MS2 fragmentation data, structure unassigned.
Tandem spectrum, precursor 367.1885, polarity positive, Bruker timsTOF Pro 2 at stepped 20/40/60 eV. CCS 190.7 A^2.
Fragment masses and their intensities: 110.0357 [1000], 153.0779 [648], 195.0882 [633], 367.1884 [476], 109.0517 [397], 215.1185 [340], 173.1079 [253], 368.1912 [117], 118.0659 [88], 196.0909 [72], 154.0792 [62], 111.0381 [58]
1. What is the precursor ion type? [M+H]+
2. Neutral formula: C19H22N6O2
3. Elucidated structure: Cc1nn(-c2ccccc2)c(C)c1C1COCCN1C(=O)c1ncn(C)n1
4. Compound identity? 3-(3,5-dimethyl-1-phenyl-1H-pyrazol-4-yl)-4-(1-methyl-1H-1,2,4-triazole-3-carbonyl)morpholine
